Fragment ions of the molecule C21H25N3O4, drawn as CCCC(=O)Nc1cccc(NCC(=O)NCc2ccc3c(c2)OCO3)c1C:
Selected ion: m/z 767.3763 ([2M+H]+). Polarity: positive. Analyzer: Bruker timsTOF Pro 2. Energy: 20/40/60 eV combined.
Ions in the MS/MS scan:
# high, 30-100%
135.0446 [C8H7O2+], 384.1927 [C21H26N3O4+]
# mid, 5-30%
205.1344 [C12H17N2O+], 262.1558 [C14H20N3O2+]
CCS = 272.5
